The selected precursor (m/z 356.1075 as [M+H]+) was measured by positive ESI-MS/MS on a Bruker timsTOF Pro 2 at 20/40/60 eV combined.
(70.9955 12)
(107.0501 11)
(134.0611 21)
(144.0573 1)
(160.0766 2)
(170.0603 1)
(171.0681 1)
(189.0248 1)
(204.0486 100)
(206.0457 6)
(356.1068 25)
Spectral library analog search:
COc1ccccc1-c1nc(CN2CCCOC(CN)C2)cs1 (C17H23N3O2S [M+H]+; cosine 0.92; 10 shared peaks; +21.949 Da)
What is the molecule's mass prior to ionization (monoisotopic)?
355.0991
Formula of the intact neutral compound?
C18H17N3O3S
Can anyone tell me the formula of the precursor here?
C18H18N3O3S+
Exercise: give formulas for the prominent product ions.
204.0486 C11H10NOS+, 107.0501 C7H7O+
Substructure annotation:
amide; methoxy; benzene ring; pyridine; thiazole
Any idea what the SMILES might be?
CNC(=O)c1ccc(=O)n(Cc2csc(-c3ccccc3OC)n2)c1
